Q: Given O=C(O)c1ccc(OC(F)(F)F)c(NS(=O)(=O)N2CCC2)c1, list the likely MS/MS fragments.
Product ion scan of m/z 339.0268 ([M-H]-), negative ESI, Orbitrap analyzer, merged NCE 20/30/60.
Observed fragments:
strong (>30%): 84.990 174.017 218.006 281.968
medium (5-30%): 88.019 299.979 339.026
weak (<5%): 105.022
